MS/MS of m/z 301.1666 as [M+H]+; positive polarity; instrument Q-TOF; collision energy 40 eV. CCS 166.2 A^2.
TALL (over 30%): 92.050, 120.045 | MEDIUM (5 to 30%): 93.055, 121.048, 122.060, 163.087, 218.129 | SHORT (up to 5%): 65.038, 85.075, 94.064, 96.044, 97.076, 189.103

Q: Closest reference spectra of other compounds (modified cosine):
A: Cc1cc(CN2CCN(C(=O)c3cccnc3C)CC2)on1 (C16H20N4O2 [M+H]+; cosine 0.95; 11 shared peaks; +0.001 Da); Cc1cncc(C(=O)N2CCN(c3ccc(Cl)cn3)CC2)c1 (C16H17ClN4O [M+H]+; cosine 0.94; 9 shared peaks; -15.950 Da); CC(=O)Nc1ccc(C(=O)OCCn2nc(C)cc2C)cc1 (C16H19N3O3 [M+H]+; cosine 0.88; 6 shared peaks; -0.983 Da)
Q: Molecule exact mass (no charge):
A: 300.1586
Q: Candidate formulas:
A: C11H23F3N4S (-0.8 ppm), C16H20N4O2 (+2.3 ppm), C11H21ClN8 (+5.2 ppm), C13H24N4O2S (-8.9 ppm); 25 CHNOPSFCl formulas within 10 ppm
Q: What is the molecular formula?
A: C16H20N4O2
Q: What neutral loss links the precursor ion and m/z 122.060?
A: C9H13N3O
Q: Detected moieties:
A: amide, tertiary amine, pyridine, piperazine
Q: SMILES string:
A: Cc1ccc(C(=O)N2CCN(Cc3cc(C)no3)CC2)cn1
